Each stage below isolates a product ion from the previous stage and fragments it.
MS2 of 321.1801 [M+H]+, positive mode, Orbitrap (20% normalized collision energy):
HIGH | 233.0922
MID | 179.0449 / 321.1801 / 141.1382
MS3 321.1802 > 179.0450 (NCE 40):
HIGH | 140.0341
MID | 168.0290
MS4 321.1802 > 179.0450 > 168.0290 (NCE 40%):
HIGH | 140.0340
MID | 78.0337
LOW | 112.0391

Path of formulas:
C17H25N2O4+ -(C9H18O)-> C8H7N2O3+
FORMULA	C17H24N2O4
SMILES	CC(C)CCOC1CCN(C(=O)c2ccc(C(=O)O)cn2)CC1
